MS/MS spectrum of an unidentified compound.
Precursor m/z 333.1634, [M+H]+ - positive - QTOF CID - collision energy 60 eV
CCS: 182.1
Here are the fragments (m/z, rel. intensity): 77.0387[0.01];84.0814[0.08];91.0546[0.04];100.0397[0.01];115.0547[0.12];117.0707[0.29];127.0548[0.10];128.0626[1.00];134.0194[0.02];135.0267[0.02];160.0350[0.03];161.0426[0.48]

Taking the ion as [M+H]+, the neutral mass is 333.1634 - 1.0073 = 332.1561 Da.
Tolerance 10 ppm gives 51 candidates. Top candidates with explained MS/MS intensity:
C9H26FN6O2PS +0.5 ppm, 97%
C18H24N2O2S +0.8 ppm, 100%
C8H22F2N8O2S +2.0 ppm, 92%
C11H21FN8OS +5.5 ppm, 100%
C20H22F2O2 -8.0 ppm, 95%
Parsimony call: C18H24N2O2S (+0.8 ppm, RDBE 8) beats C11H21FN8OS, which covers the fragments equally but needs more heteroatom kinds.
Explaining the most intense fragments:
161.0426 C10H9S+, loss of C8H16N2O2
84.0814 C5H10N+, loss of C13H15NO2S; tetrahydropyridinium (piperidine type)
Fragment-to-structure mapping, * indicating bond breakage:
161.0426 *C(C)c1csc2ccccc12
84.0814 *C1CCN(*)CC1
The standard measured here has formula C18H24N2O2S and structure CCOC1CCN(C(=O)NC(C)c2csc3ccccc23)CC1.
